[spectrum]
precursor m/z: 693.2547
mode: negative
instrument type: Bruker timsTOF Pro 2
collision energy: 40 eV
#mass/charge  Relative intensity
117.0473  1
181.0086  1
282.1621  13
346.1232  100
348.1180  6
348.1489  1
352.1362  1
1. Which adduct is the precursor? [2M-H]-
2. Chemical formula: C17H21N3O3S
3. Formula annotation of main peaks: 346.1232 C17H20N3O3S-
4. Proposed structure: C=CCNC(=O)C1(NS(=O)(=O)c2ccc(C#N)cc2)CCCCC1
